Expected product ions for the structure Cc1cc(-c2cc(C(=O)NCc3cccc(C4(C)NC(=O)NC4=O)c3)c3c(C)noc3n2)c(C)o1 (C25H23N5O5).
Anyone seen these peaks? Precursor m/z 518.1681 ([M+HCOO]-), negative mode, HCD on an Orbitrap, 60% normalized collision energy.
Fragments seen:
41.9984 ... 0.46 (CNO-) | 65.0033 ... 0.07 | 158.0615 ... 1.00 (C10H8NO-) | 171.0329 ... 0.11 (C10H5NO2-) | 173.0726 ... 0.10 (C10H9N2O-) | 186.0565 ... 0.83 (C11H8NO2-) | 200.0721 ... 0.14 | 201.0672 ... 0.06 (C11H9N2O2-) | 227.0830 ... 0.07 (C13H11N2O2-) | 256.0733 ... 0.10 (C13H10N3O3-) | 270.0886 ... 0.07 (C14H12N3O3-) | 371.1164 ... 0.10
